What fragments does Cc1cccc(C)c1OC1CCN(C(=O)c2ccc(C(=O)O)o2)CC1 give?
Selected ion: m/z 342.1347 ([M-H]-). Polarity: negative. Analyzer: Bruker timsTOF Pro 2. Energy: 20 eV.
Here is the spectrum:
above 30% of base peak: 121.0658 [C8H9O-] 298.1460 [C18H20NO3-]
5-30%: 256.1352 [C16H18NO2-]
below 5%: 176.0719 [C10H10NO2-] 342.1340 [C19H20NO5-]
Collision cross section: 192.2
